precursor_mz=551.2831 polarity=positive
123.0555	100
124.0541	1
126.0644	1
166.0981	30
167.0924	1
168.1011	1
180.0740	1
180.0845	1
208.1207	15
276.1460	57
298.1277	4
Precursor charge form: [2M+H]+
Proposed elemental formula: C13H17N5O2
Main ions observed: 276.1460 C13H18N5O2+; 166.0981 C8H12N3O+; 123.0555 C6H7N2O+
DBE: 8
Structure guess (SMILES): Cc1cn(C)nc1C(=O)N(C)Cc1noc(C2CC2)n1
Instrument: Bruker timsTOF Pro 2
Which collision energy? 40 eV
CCS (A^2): 230.2
